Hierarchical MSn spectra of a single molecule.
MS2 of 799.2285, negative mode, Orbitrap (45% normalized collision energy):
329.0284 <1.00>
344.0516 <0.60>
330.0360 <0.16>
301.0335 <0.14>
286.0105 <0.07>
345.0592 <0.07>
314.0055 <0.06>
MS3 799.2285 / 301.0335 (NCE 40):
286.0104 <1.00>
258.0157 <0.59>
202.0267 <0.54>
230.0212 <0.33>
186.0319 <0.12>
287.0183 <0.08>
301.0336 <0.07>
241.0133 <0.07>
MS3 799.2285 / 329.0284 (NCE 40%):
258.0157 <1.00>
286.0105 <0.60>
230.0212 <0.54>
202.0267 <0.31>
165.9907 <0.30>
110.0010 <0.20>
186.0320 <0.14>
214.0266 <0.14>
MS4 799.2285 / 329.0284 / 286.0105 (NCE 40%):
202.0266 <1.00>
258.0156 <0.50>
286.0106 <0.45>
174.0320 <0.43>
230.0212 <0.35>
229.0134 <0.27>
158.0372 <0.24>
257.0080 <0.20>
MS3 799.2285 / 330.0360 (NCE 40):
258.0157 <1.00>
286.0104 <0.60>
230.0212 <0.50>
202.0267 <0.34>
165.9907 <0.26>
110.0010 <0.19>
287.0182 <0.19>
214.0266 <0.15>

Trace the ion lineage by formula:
C35H43O21-, minus C20H34O14 gives C15H9O7-
C35H43O21-, minus C19H34O13 gives C16H9O8-, minus C2H3O gives C14H6O7-
C35H43O21-, minus C19H33O13 gives C16H10O8-
Which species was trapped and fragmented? [M-H]-. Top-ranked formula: C35H44O21. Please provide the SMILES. COc1cc(-c2oc3cc(O)c(OC)c(O)c3c(=O)c2OC2OC(COC3OC(C)C(O)C(O)C3O)C(O)C(O)C2OC2OC(C)C(O)C(O)C2O)ccc1O.
